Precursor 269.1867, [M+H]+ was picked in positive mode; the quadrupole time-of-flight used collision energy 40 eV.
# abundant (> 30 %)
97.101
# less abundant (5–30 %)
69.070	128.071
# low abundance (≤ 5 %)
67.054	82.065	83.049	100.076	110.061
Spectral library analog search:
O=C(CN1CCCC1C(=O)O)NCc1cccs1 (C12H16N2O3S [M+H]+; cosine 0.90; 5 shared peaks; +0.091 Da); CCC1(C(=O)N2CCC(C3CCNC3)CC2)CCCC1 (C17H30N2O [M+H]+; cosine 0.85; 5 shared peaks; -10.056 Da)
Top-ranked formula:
C14H24N2O3
Structure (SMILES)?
CCC1(C(=O)NCC2CCC(C(N)=O)O2)CCCC1
Library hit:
5-{[(1-ethylcyclopentyl)formamido]methyl}oxolane-2-carboxamide
